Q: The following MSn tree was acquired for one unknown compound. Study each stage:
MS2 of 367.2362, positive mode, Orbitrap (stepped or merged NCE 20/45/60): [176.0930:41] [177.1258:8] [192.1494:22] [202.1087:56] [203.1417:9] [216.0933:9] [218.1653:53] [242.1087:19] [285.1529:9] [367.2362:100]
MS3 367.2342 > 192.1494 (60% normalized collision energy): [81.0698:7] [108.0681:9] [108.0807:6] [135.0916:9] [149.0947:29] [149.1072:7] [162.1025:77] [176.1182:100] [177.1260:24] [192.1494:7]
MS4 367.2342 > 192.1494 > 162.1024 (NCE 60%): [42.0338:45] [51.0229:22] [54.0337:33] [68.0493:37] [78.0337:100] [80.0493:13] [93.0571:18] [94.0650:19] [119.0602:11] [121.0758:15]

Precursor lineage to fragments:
C19H27N8+ -(C8H9N5)-> C11H18N3+ -(C2H6)-> C9H12N3+
What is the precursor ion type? [M+H]+. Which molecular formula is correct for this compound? C19H26N8. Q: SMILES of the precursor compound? Cn1cnc2ncnc(N3CCN(c4cc(C(C)(C)C)nc(C)n4)CC3)c21.
